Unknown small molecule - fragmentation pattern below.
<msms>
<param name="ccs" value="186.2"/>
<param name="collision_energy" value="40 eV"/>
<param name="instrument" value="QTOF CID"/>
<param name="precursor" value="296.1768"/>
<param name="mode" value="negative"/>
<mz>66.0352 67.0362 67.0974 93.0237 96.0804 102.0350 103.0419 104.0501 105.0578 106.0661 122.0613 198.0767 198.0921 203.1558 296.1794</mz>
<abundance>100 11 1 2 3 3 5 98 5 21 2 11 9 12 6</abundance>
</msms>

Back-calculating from [M-H]-, 296.1768 + 1.0073 yields a neutral mass of 297.1841 Da.
15 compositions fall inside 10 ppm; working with C18H23N3O (-0.1 ppm; RDBE 9).
Fragment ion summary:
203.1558 C13H19N2-, loss of C5H3NO
198.0921 C13H12NO-, loss of C5H10N2
106.0661 C7H8N-, loss of C11H14N2O
105.0578 C7H7N-, loss of C11H15N2O
104.0501 C7H6N-, loss of C11H16N2O
103.0419 C7H5N-, loss of C11H17N2O
66.0352 C4H4N-, loss of C14H18N2O
Record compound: N-{4-[(2-methylpiperidin-1-yl)methyl]phenyl}-1H-pyrrole-3-carboxamide [C18H23N3O] C(c1ccc(NC(=O)c2cc[nH]c2)cc1)N1CCCCC1C
